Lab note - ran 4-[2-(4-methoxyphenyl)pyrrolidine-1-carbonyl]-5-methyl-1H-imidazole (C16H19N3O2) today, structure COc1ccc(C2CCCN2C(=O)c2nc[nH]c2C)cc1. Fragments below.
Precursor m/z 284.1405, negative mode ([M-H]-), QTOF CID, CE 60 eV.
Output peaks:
160.0766 <1.00> | 118.0294 <0.98> | 132.0450 <0.79> | 158.0609 <0.27> | 81.0460 <0.16> | 131.0376 <0.12> | 80.0381 <0.12> | 197.0718 <0.11>
CCS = 175.3
